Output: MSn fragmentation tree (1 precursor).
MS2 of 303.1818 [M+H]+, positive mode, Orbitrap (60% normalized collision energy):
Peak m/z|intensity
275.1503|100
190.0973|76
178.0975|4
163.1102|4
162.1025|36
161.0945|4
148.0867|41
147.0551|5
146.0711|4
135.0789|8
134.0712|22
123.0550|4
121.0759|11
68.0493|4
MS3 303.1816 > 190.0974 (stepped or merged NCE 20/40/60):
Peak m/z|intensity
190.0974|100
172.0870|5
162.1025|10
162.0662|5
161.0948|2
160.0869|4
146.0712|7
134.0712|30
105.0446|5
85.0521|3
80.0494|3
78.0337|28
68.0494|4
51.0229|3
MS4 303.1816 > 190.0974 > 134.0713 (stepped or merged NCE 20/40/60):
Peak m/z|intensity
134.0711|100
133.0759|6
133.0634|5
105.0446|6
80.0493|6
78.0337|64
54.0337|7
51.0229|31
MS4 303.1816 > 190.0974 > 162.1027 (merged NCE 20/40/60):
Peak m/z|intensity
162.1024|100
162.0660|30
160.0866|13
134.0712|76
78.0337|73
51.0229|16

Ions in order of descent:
C16H23N4O2+ -(C6H11NO)-> C10H12N3O+ -(C3H4O)-> C7H8N3+
C16H23N4O2+ -(C6H11NO)-> C10H12N3O+ -(CO)-> C9H12N3+
Question: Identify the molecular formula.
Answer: C16H22N4O2
Question: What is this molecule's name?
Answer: 4-(6-cyclobutylpyrimidin-4-yl)-N-cyclopropylmorpholine-2-carboxamide
Question: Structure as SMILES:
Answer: O=C(NC1CC1)C1CN(c2cc(C3CCC3)ncn2)CCO1
